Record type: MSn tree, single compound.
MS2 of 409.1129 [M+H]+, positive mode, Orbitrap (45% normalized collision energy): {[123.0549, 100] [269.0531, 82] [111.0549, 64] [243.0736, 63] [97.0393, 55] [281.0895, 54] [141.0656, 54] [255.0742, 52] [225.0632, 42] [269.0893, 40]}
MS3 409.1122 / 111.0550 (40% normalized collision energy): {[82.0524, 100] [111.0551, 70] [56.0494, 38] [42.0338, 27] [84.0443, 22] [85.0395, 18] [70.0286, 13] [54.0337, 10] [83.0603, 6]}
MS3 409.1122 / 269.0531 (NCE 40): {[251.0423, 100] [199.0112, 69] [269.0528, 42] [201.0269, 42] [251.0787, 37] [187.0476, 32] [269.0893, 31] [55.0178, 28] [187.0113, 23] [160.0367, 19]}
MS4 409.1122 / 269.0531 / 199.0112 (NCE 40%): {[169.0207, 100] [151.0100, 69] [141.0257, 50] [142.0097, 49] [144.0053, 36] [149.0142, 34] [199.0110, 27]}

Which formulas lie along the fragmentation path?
C18H16F3N4O4+, minus C13H9F3N2O3 gives C5H7N2O+
C18H16F3N4O4+, minus C6H8N2O2 gives C12H8F3N2O2+, minus C4H6O gives C8H2F3N2O+
Q: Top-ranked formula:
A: C18H15F3N4O4
Q: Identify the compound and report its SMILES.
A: C(Nc1ccon1)C1CN(c2cc(F)c(N3C=CC(=O)CC3)c(F)c2F)C(=O)O1
Q: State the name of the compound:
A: Contezolid
